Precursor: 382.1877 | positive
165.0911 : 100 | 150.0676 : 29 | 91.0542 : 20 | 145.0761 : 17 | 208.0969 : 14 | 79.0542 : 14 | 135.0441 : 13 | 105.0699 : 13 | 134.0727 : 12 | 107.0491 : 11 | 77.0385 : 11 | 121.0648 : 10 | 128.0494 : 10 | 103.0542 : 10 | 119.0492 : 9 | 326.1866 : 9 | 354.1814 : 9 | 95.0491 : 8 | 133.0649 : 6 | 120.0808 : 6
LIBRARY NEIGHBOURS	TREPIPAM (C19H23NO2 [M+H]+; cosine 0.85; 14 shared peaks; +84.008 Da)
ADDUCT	[M+H]+
CANDIDATE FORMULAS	C20H23N5O3 (+0.9 ppm), C18H28N3O4P (-3.5 ppm), C15H23F4N5O2 (+4.3 ppm), C17H29F2NO4S (+5.0 ppm); 30 CHNOPSFCl formulas within 5 ppm
FORMULA	C20H23N5O3
GROUPS	amide, methoxy, benzene ring
SMILES	COc1ccc(CCNC(=O)C(Cc2ccccc2)n2cnnn2)cc1OC
INSTRUMENT	Orbitrap ID-X, MSn scans merged into one pseudo-MS2
COLLISION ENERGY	NCE 15/20/40/60 merged
